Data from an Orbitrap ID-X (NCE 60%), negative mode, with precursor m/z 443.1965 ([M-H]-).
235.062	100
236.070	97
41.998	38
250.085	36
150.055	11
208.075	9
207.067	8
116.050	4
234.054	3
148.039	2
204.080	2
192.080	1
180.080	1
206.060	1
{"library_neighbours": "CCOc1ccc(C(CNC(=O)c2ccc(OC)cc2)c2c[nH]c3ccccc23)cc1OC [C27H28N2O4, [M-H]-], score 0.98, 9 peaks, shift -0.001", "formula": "C27H28N2O4", "fragments": "250.085 C16H12NO2-, 150.055 C8H8NO2-, 116.050 C8H6N-, 41.998 CNO-", "smiles": "CCOc1ccc(C(CNC(=O)c2cccc(OC)c2)c2c[nH]c3ccccc23)cc1OC"}
